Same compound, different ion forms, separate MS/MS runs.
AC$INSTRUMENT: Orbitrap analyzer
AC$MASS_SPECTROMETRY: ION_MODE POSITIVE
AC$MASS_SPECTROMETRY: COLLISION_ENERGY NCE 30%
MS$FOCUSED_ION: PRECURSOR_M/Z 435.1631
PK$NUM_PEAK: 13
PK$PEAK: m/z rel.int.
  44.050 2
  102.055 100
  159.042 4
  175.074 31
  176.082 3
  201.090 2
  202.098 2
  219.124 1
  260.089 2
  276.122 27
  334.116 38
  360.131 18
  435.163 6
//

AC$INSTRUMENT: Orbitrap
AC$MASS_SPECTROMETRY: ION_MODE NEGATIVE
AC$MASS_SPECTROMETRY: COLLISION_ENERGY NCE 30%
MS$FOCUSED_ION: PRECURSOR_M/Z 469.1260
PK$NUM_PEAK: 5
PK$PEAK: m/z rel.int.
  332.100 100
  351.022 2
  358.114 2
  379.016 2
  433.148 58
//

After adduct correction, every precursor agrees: 434.1558 from 435.1631 as [M+H]+, 434.1566 from 469.1260 as [M+Cl]-.
{"formula": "C21H21F3N4O3", "fragments": "from the [M+Cl]- precursor, 433.148 C21H20F3N4O3-", "smiles": "Cc1nc2ccc(NCc3cccc(C(F)(F)F)c3)cc2n(CCNC(=O)CO)c1=O"}
